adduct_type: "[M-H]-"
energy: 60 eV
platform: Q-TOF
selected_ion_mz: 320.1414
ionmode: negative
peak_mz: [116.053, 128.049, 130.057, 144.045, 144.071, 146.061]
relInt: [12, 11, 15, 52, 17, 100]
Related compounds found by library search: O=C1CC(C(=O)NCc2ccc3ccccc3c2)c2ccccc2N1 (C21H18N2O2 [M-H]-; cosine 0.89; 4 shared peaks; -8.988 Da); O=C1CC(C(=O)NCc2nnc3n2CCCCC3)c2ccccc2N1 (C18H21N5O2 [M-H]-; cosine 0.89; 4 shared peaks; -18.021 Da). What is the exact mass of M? 321.1477. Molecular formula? C19H19N3O2. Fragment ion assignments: 146.061 C9H8NO-; 144.071 C9H8N2-; 116.053 C8H6N-. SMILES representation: O=C1CCc2cc(C(=O)Nc3ccc4c(c3)CNCC4)ccc2N1.
